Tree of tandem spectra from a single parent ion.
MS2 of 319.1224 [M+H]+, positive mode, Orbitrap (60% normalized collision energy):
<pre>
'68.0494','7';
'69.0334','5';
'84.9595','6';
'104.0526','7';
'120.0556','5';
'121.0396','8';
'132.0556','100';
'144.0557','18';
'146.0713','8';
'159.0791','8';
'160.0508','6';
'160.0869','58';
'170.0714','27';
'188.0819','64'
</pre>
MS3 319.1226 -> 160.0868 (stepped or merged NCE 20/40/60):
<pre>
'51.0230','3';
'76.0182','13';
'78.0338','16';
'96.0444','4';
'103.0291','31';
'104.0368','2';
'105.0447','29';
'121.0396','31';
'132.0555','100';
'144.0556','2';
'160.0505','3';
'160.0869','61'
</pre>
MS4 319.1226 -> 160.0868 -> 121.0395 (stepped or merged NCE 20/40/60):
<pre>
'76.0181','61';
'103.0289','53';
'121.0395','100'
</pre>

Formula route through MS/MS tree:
C15H19N4O2S+ -(C6H9NO2S)-> C9H10N3+
1. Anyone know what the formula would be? C15H18N4O2S
2. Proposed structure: N#Cc1cccc(N2CCOC(C(=O)N3CCSCC3)C2)n1
3. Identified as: 6-[2-(Thiomorpholine-4-carbonyl)morpholin-4-yl]pyridine-2-carbonitrile
